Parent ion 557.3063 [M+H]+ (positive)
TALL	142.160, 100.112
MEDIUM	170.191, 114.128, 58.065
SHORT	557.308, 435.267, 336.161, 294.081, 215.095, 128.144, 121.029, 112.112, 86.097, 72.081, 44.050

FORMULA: C31H44N2O5S
FRAGMENTS: 294.081 C14H16NO4S+, 170.191 C11H24N+, 142.160 C9H20N+, 128.144 C8H18N+, 114.128 C7H16N+, 100.112 C6H14N+, 86.097 C5H12N+
SMILES: CCCCN(CCCC)CCCOc1ccc(C(=O)c2c(CCCC)oc3ccc(NS(C)(=O)=O)cc23)cc1
NAME: Dronedarone
INSTRUMENT: Orbitrap ID-X
COLLISION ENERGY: NCE 45%
